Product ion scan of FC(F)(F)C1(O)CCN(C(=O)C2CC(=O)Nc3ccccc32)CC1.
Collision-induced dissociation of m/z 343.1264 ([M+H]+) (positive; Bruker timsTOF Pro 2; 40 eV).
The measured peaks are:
Dominant (>30%): [146.061 128.050]
Intermediate (5-30%): [170.080 152.069]
Minor (<5%): [132.063]
CCS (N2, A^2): 172.8
